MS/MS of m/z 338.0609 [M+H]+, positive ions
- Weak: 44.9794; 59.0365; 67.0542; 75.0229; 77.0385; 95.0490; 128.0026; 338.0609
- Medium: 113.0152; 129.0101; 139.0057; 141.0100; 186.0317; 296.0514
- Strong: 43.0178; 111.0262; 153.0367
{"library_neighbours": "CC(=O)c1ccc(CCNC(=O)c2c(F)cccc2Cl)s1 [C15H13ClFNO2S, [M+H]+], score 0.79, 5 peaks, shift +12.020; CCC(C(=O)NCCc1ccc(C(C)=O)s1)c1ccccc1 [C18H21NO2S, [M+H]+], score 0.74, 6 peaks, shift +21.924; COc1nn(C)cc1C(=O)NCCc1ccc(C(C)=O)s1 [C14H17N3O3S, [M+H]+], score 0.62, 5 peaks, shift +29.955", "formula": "C16H16ClNO3S", "precursor_ion": "C16H17ClNO3S+", "fragments": "296.0514 C14H15ClNO2S+; 186.0317 C8H9ClNO2+; 153.0367 C8H9OS+; 141.0100 C7H6ClO+; 129.0101 C6H6ClO+; 113.0152 C6H6Cl+; 111.0262 C6H7S+; 43.0178 C2H3O+", "diagnostic_ions": "77.0385 = phenyl", "smiles": "CC(=O)c1ccc(CCNC(=O)COc2ccc(Cl)cc2)s1", "instrument": "Orbitrap ID-X, MSn scans merged into one pseudo-MS2", "collision_energy": "merged NCE 15/20/40/60"}
